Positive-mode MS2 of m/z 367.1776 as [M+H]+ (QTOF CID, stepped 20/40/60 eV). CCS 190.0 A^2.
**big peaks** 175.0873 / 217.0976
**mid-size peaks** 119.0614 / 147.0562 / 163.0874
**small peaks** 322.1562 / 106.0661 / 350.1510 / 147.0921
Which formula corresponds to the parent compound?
C20H22N4O3
Structure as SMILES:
CCn1c(=O)n(CCC(=O)NC(C(N)=O)c2ccccc2)c2ccccc21
